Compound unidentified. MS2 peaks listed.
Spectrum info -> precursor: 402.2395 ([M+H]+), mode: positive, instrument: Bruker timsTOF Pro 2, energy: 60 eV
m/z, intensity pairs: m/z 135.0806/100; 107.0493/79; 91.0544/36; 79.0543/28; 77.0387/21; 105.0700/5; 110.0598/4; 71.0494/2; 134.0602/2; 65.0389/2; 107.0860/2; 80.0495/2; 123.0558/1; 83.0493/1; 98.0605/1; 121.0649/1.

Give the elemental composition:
C22H31N3O4
Assigned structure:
C1(OCC)(c2nc(C3CCCO3)no2)CCN(Cc2cccc(OCC)c2)CC1
